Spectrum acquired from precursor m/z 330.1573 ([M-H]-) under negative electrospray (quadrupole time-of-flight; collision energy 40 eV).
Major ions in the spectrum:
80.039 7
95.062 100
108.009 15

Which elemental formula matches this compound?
C16H21N5O3
Top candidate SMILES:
CCc1nccn1C1CCCN(C(=O)Cn2ccc(=O)[nH]c2=O)C1
Molecule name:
1-{2-[3-(2-ethyl-1H-imidazol-1-yl)piperidin-1-yl]-2-oxoethyl}-1,2,3,4-tetrahydropyrimidine-2,4-dione
